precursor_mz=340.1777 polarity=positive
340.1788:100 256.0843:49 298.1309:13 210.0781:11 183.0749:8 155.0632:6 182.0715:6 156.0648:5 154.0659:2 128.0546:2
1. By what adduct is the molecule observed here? [M+H]+
2. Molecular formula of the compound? C18H21N5O2
3. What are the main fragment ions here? 298.1309 C15H16N5O2+, 256.0843 C12H10N5O2+, 210.0781 C11H8N5+
4. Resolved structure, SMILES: CCCn1nccc1C=Cc1cc(C(=O)O)c2cnn(C(C)C)c2n1
5. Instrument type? Bruker timsTOF Pro 2
6. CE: stepped 20/40/60 eV
7. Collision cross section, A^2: 191.3
